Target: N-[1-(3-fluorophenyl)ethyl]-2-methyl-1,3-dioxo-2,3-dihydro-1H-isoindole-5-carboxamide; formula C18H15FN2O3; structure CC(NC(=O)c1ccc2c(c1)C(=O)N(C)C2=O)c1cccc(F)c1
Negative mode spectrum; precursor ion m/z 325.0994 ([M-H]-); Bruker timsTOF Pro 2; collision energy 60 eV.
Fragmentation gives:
m/z,relative abundance %,ion
75.0235,22,C6H3-
75.0277,7,
77.0416,3,
89.0271,4,C6H3N-
95.0316,73,C6H4F-
145.0159,68,C8H3NO2-
147.0802,2,
160.0408,100,C9H6NO2-
CCS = 180.2
